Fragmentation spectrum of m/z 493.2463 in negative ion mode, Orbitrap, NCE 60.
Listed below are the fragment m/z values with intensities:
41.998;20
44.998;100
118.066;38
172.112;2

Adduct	[M+HCOO]-
Candidate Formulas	C21H41ClF3O2P (-0.9 ppm), C26H32N4O3 (+1.5 ppm), C24H34F2N4S (+1.9 ppm), C20H39F3O5S (+2.4 ppm), C20H40ClF3N2OS (-4.7 ppm); 58 CHNOPSFCl formulas within 5 ppm
Formula	C26H32N4O3
Smiles	CC(NC(=O)N1CC(c2ccccc2)C2COCCC21)c1ccc(NC(=O)NC2CC2)cc1
